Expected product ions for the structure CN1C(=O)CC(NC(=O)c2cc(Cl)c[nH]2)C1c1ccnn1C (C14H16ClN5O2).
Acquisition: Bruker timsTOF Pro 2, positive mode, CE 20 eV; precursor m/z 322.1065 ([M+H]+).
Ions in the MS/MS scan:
strong (>30%): 195.1247 [C9H15N4O+]
medium (5-30%): 113.0711 [C5H9N2O+] 127.9900 [C5H3ClNO+] 164.0828 [C8H10N3O+] 178.0979 [C9H12N3O+] 240.0542 [C10H11ClN3O2+] 322.1070 [C14H17ClN5O2+]
